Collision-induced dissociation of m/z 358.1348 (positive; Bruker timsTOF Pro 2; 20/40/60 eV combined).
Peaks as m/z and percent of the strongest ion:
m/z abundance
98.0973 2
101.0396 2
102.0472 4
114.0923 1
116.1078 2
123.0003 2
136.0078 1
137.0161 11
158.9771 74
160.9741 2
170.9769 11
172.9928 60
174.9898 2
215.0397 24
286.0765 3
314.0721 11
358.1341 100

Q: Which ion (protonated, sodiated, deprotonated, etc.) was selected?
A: [M+H]+
Q: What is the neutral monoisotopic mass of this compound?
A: 357.1262
Q: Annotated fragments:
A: 314.0721 C15H18Cl2NO2+; 215.0397 C11H13Cl2+
Q: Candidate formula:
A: C18H25Cl2NO2
Q: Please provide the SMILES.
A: CCC(CC)(C(=O)N1CC(C)C(CO)C1)c1ccc(Cl)c(Cl)c1
